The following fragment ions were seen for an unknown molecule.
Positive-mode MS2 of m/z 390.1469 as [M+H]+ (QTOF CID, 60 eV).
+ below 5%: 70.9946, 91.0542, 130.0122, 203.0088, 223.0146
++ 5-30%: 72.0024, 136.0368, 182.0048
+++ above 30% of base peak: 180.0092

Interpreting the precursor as [M+H]+ gives M = 390.1469 - 1.0073, i.e. 389.1396 Da.
Mass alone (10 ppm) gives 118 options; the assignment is C17H22F3N3O2S, error +2.9 ppm, RDBE 7.
Explained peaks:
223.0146 C7H6F3N2OS+, loss of C10H17NO
180.0092 C6H5F3NS+, loss of C11H18N2O2
The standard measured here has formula C17H22F3N3O2S and structure Cc1csc(C(NC(=O)N2CC3(CCOCC3)C2C2CC2)C(F)(F)F)n1.
A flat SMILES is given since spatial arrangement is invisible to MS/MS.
